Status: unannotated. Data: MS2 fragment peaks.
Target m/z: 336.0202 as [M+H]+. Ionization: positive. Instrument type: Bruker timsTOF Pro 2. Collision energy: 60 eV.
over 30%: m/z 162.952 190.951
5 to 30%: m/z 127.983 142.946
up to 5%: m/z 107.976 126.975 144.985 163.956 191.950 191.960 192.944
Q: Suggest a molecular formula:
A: C13H12Cl2FNO4
Q: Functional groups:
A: ester, amide, alcohol, methoxy, benzene ring, pyrrolidine, aryl fluoride
Q: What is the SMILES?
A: COC(=O)C1CC(O)CN1C(=O)c1cc(F)c(Cl)cc1Cl
